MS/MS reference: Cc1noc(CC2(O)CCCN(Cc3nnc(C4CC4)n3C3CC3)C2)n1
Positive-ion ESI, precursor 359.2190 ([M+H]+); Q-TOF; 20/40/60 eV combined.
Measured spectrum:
94.0657:23 96.0812:163 110.0966:43 112.0762:856 122.0601:28 126.0914:27 150.1031:347 162.1027:30 180.1137:95 192.1135:76 210.1243:999 341.2085:36 359.2200:593
Ion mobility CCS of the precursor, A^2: 187.2
